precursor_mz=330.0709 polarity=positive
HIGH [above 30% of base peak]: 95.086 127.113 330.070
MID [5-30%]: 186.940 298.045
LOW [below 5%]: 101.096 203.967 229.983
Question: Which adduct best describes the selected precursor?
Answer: [M+H]+
Question: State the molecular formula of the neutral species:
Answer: C14H20BrNO3
Question: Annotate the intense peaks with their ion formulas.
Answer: 298.045 C13H17BrNO2+; 203.967 C6H7BrNO2+; 186.940 C6H4BrO2+; 127.113 C8H15O+; 95.086 C7H11+
Question: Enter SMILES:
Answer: C1(C)(OC)CC(NC(=O)c2cc(Br)oc2C)C1(C)C
Question: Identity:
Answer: 5-bromo-N-(3-methoxy-2,2,3-trimethylcyclobutyl)-2-methylfuran-3-carboxamide
Question: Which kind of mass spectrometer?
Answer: Bruker timsTOF Pro 2
Question: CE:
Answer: 20 eV
